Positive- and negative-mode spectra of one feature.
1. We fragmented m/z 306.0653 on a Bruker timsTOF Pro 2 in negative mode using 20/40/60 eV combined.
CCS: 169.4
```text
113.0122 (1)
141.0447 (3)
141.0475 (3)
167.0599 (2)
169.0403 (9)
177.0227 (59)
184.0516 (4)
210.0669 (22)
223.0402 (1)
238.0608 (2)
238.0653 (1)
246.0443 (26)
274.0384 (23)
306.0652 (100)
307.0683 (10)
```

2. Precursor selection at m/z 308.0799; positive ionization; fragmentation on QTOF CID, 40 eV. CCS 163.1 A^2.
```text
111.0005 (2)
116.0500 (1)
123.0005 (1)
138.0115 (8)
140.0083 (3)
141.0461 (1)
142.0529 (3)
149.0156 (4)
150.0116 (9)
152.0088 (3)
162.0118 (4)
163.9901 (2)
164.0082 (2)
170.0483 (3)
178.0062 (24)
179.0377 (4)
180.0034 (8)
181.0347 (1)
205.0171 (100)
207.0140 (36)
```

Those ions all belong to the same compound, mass 307.0726 from 306.0653 as [M-H]-, 307.0726 from 308.0799 as [M+H]+.
Q: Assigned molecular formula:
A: C14H14ClN3O3
Q: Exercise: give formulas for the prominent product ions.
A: from the [M+H]+ precursor, 205.0171 C10H6ClN2O+; 179.0377 C9H8ClN2+; 162.0118 C9H5ClN+; 142.0529 C9H6N2+
Q: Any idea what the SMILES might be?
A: COC(=O)C(C)NC(=O)c1c[nH]nc1-c1ccccc1Cl
